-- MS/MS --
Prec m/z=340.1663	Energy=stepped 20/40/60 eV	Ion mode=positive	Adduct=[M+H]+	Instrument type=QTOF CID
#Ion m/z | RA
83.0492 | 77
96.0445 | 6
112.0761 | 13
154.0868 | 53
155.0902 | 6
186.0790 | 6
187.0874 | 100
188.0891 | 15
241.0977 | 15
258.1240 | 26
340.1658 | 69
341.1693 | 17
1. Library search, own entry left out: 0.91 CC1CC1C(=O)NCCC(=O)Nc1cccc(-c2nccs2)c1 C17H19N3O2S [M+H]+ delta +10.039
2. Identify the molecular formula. C19H21N3O3
3. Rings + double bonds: 11
4. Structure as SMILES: CC1CC1C(=O)NCCC(=O)Nc1cccc(Oc2ccncc2)c1
